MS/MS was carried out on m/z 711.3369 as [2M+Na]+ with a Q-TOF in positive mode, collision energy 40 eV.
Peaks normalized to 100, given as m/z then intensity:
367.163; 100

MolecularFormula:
C19H24N2O4
